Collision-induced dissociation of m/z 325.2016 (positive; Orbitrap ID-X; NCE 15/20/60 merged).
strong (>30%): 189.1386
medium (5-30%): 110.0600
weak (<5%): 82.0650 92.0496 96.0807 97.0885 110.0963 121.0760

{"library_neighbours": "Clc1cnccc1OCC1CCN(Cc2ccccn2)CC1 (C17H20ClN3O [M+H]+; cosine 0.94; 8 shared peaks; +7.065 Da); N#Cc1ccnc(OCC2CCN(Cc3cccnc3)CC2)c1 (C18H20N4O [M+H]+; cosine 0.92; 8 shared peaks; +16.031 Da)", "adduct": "[M+H]+", "formula": "C19H24N4O", "smiles": "c1ccc(CN2CCC(COc3ccc(C4CC4)nn3)CC2)nc1"}
